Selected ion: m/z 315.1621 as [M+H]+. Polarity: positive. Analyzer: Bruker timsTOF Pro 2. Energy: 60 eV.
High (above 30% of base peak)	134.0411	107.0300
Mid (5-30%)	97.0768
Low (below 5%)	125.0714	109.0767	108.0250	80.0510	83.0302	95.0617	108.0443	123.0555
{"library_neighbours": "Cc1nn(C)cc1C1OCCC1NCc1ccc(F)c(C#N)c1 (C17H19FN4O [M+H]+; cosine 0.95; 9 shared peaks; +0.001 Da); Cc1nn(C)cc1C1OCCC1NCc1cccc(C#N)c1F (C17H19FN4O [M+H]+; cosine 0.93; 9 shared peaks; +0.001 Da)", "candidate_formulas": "C9H21ClF2N8 (+0.8 ppm), C17H19FN4O (+1.7 ppm), C10H27N4O3PS (+2.1 ppm), C12H22N6O2S (+7.4 ppm); 35 CHNOPSFCl formulas within 10 ppm", "formula": "C17H19FN4O", "smiles": "Cc1nn(C)cc1C1OCCC1NCc1cc(C#N)ccc1F"}
